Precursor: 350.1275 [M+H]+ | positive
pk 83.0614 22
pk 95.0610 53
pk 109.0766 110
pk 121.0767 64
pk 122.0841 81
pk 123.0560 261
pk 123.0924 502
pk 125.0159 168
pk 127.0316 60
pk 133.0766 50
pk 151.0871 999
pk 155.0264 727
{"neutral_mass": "349.1193", "formula": "C17H20ClN3O3", "fragments": "155.0264 C8H8ClO+; 151.0871 C8H11N2O+; 125.0159 C7H6Cl+; 123.0924 C7H11N2+; 123.0560 C6H7N2O+; 122.0841 C7H10N2+; 121.0767 C7H9N2+; 109.0766 C6H9N2+", "smiles": "COc1cccc(Cl)c1CC(=O)NC1(c2nc(C)c[nH]2)CCOC1", "instrument": "Bruker timsTOF Pro 2", "collision_energy": "40 eV", "ccs": "177.7"}
